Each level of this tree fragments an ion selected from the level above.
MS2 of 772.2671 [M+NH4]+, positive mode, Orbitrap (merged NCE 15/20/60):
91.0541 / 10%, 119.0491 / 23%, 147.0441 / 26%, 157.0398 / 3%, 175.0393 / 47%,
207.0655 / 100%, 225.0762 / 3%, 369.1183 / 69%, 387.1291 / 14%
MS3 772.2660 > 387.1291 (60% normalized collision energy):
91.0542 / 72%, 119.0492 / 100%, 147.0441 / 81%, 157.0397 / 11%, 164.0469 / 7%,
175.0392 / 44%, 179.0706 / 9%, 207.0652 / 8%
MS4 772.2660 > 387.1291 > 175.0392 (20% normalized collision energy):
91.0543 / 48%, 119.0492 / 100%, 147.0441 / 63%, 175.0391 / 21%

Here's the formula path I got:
C34H46NO19+ -(C17H23NO9)-> C17H23O10+ -(C7H16O7)-> C10H7O3+
FORMULA: C34H42O19
SMILES: COc1cc(C=CC(=O)OCC2OC(OC3(CO)OC(CO)C(O)C3OC(=O)C=Cc3cc(OC)c(O)c(OC)c3)C(O)C(O)C2O)cc(OC)c1O
NAME: 3',6-Disinapoylsucrose
MAIN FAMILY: Polygalaceae
